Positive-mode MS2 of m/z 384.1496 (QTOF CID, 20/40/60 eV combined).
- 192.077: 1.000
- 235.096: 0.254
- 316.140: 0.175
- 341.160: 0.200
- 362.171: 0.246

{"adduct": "[M+Na]+", "formula": "C19H21F2N3O2", "precursor_ion": "C19H21F2N3NaO2+", "fragments": "316.140 C18H19N3NaO+, 192.077 C9H10N3O2+", "smiles": "Cc1nnc(C23CCC2CCN3C(=O)CCCc2c(F)cccc2F)o1"}
